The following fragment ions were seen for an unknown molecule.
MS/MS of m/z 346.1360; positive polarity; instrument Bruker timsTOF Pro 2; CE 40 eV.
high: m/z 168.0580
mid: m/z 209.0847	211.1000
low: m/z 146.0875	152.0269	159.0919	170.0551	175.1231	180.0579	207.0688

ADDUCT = [M+H]+
FORMULA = C15H24ClN3O2S
GROUPS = aniline nitrogen, sulfonamide, benzene ring, piperazine, aryl chloride
SMILES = Cc1cccc(Cl)c1N1CCN(S(=O)(=O)N(C)C(C)C)CC1
